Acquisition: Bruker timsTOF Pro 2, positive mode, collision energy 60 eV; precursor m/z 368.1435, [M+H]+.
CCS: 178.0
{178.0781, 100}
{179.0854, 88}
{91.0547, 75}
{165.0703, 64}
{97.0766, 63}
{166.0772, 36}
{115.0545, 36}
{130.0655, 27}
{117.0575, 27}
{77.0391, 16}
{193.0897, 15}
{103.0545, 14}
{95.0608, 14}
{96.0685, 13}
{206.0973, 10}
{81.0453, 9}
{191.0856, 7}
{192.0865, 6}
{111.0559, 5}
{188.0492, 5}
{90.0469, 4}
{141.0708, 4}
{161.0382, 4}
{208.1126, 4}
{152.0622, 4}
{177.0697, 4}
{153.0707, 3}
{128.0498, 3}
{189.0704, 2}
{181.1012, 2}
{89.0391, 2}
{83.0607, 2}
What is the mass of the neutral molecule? 367.1354. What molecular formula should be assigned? C20H21N3O2S. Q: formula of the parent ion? C20H22N3O2S+. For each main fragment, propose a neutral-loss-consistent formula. 179.0854 C14H11+; 178.0781 C14H10+; 91.0547 C7H7+. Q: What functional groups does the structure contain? sulfonamide, benzene ring, pyrazole. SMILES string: C1c2ccccc2C(c2ccccc2)CN1S(=O)(=O)c1c(C)cnn1C.
